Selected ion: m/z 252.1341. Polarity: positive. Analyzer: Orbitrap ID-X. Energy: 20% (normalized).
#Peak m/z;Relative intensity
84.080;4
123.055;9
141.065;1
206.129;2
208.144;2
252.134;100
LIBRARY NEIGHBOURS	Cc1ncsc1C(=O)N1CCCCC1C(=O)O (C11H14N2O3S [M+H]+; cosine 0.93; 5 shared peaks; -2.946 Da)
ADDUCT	[M+H]+
FORMULA	C12H17N3O3
DIAGNOSTIC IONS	84.080 = tetrahydropyridinium (piperidine type)
RDBE	6
GROUPS	carboxylic acid, amide, piperidine, pyrazole
SMILES	Cc1cc(C(=O)N2CCCCC2C(=O)O)n(C)n1
